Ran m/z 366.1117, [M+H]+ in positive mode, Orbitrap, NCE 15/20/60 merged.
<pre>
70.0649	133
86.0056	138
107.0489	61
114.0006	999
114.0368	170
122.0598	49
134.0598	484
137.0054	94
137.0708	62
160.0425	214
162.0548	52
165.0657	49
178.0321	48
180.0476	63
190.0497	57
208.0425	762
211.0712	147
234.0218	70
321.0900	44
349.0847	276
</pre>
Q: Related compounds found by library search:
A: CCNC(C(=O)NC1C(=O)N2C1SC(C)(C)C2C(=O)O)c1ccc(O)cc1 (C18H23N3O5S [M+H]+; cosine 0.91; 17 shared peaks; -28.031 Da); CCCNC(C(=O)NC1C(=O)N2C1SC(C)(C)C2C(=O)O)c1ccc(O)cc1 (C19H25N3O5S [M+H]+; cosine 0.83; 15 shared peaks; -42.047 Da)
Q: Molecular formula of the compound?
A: C16H19N3O5S
Q: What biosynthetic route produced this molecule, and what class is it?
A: Amino acids and Peptides / β-lactams / Penicillins
Q: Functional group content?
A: carboxylic acid; amide; lactam; phenol; primary amine; thioether; benzene ring
Q: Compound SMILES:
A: CC1(C)SC2C(NC(=O)C(N)c3ccc(O)cc3)C(=O)N2C1C(=O)O
Q: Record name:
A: amoxicillin
Q: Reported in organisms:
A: Podophyllum peltatum, Arundo donax
